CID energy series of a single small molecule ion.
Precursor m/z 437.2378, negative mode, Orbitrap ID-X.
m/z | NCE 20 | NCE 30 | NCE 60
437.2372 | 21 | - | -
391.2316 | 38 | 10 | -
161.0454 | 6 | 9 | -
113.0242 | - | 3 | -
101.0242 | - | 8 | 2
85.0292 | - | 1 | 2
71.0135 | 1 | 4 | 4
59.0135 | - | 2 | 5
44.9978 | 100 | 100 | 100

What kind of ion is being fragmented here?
[M+HCOO]-
What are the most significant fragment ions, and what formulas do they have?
391.2316 C19H35O8-; 44.9978 CHO2-
Formula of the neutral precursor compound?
C19H36O8
What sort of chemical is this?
Lipids and lipid-like molecules > Prenol lipids > Terpene glycosides
Give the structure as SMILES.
CC(O)CCC1C(COC2OC(CO)C(O)C(O)C2O)CC(O)CC1(C)C
